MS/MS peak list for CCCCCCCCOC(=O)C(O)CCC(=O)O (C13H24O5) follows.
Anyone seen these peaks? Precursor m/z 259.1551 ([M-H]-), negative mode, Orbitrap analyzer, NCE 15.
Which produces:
85.0289:11[C4H5O2-] 101.0239:22[C4H5O3-] 129.0188:100[C5H5O4-] 259.1540:15[C13H23O5-]
